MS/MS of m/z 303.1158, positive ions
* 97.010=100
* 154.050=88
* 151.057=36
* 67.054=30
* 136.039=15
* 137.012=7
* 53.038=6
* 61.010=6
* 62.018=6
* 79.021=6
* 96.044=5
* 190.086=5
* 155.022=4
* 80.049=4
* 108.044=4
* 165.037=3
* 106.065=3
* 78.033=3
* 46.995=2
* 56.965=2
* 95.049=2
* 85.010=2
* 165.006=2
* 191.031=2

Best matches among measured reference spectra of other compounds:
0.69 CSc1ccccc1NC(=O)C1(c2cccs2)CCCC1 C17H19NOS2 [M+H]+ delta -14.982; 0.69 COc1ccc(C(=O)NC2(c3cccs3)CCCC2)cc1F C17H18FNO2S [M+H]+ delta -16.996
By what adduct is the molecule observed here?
[M+H]+
Formulas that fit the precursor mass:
C16H18N2O2S (-1.2 ppm), C10H17F3N2O5 (-1.4 ppm), C11H19ClN6S (+1.6 ppm), C10H21Cl2FN4O (+2.9 ppm); 24 CHNOPSFCl formulas within 5 ppm
Give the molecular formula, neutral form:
C16H18N2O2S
What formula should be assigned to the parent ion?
C16H19N2O2S+
Exercise: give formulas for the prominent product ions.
151.057 C9H11S+, 97.010 C5H5S+, 67.054 C5H7+
Connectivity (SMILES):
Cn1cccc(C(=O)NC2(c3cccs3)CCCC2)c1=O
Which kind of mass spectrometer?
Orbitrap ID-X
CE:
NCE 60
